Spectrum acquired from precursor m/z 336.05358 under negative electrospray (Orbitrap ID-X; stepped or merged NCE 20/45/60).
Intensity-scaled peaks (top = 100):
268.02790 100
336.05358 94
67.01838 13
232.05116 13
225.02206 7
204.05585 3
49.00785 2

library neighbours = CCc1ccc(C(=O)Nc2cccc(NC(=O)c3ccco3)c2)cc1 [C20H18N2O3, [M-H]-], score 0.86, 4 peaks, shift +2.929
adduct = [M-H]-
neutral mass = 337.0618
formula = C18H12ClN3O2
smiles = O=C(Nc1ccc(Cl)c(-c2nc3ccccc3[nH]2)c1)c1ccco1
